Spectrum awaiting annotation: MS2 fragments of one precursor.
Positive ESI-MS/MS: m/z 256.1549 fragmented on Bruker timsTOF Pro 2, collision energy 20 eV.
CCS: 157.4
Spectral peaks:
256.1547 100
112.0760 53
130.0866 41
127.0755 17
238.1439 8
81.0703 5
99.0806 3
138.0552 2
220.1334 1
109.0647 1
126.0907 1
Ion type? [M+H]+. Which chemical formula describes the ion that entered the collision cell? C13H22NO4+. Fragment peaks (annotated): 238.1439 C13H20NO3+, 130.0866 C6H12NO2+, 127.0755 C7H11O2+, 112.0760 C6H10NO+, 81.0703 C6H9+. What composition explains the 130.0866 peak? C6H12NO2+. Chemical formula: C13H21NO4. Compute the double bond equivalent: 4. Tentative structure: CC1CC(C(=O)NC2CCC(C(=O)O)C2)CCO1.
